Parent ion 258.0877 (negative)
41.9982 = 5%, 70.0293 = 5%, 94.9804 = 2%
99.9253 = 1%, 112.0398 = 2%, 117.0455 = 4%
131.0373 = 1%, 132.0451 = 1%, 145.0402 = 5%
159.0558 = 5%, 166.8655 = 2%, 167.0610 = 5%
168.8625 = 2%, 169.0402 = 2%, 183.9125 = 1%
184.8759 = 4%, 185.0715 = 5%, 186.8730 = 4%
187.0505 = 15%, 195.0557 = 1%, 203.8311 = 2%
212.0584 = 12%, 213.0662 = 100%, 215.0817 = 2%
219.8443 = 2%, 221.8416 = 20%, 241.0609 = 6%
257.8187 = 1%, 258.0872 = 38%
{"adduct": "[M-H]-", "formula": "C13H13N3O3", "fragments": "241.0609 C13H9N2O3-, 213.0662 C12H9N2O2-, 212.0584 C12H8N2O2-, 187.0505 C10H7N2O2-, 185.0715 C11H9N2O-, 167.0610 C11H7N2-, 145.0402 C8H5N2O-, 41.9982 CNO-", "rdbe": "9", "class": "Isoindolines", "smiles": "Nc1cccc2c1CN(C1CCC(=O)NC1=O)C2=O", "name": "Lenalidomide", "instrument": "Orbitrap ID-X, MSn scans merged into one pseudo-MS2", "collision_energy": "NCE 20/30/40/60 merged"}
